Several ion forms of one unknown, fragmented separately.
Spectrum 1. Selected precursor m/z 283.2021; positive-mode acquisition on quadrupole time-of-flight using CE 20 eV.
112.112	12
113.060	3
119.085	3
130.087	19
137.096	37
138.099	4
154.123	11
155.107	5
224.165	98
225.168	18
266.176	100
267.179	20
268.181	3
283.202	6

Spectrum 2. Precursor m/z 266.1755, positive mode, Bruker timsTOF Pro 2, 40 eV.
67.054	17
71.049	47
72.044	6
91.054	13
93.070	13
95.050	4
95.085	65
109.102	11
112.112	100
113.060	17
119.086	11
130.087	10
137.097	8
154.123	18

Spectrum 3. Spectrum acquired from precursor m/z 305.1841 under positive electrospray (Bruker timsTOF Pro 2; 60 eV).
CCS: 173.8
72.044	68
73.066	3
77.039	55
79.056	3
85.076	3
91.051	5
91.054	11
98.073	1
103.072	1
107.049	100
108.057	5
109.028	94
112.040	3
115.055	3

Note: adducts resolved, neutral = 282.1948 from 283.2021 as [M+H]+, 282.1948 from 266.1755 as [M+H-NH3]+, 282.1949 from 305.1841 as [M+Na]+.
1. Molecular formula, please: C15H26N2O3
2. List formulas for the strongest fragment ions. from the [M+H]+ precursor, 266.176 C15H24NO3+; 224.165 C13H22NO2+; 137.096 C9H13O+; 130.087 C6H12NO2+; 112.112 C7H14N+
3. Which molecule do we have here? 3-cyclohexyl-3-[2-(oxolan-2-yl)acetamido]propanamide
4. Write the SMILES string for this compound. NC(=O)CC(NC(=O)CC1CCCO1)C1CCCCC1
